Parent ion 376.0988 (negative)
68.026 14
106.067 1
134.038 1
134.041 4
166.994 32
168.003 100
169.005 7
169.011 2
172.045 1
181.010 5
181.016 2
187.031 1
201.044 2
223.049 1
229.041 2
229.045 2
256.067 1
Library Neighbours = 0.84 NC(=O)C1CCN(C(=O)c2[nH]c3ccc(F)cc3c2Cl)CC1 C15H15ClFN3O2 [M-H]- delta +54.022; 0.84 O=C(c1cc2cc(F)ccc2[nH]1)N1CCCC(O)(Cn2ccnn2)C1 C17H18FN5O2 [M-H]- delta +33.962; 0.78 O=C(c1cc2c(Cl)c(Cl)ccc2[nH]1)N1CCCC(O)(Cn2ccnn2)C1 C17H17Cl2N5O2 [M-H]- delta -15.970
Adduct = [M-H]-
Formula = C17H17ClFN5O2
Smiles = O=C(c1[nH]c2ccc(F)cc2c1Cl)N1CCCC(O)(Cn2ccnn2)C1
Instrument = Bruker timsTOF Pro 2
Collision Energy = 60 eV
Ccs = 181.7
